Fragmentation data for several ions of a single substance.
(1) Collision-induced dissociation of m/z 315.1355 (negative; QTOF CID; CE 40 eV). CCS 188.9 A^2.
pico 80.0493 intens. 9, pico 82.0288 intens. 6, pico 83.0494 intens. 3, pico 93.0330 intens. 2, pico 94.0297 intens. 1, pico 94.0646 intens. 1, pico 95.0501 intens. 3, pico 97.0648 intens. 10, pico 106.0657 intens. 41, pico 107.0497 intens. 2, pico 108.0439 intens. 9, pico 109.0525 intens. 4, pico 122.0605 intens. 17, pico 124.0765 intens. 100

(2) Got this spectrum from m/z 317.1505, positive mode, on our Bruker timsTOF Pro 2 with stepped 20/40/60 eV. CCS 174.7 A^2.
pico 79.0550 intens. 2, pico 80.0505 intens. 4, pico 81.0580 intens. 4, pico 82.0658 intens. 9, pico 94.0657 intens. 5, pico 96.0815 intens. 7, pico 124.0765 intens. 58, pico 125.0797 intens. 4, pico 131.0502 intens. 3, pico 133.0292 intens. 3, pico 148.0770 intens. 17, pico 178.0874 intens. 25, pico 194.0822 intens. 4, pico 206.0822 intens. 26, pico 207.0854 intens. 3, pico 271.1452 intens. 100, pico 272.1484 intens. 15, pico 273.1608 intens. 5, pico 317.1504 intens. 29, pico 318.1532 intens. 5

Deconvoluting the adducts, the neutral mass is 316.1428 from 315.1355 as [M-H]-; 316.1432 from 317.1505 as [M+H]+.
Formula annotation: C17H20N2O4. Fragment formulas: from the [M-H]- precursor, 124.0765 C7H10NO-; 122.0605 C7H8NO-; 108.0439 C6H6NO-; 106.0657 C7H8N-; 80.0493 C5H6N-. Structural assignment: CC(C)c1cnc(CN2CCOc3ccccc3C2C(=O)O)o1.
